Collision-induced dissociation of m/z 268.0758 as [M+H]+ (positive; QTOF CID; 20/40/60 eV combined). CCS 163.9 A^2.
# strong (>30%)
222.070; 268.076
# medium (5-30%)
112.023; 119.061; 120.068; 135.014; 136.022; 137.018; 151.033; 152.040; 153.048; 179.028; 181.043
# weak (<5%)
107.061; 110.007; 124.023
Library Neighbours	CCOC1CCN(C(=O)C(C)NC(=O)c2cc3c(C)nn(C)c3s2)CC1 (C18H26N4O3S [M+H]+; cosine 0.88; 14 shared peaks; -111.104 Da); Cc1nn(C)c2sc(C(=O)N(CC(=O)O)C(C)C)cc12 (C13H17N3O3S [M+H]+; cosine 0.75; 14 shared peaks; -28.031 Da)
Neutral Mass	267.0678
Formula	C11H13N3O3S
Smiles	Cc1nn(C)c2sc(C(=O)NC(C)C(=O)O)cc12
Name	2-({1,3-dimethyl-1H-thieno[2,3-c]pyrazol-5-yl}formamido)propanoic acid
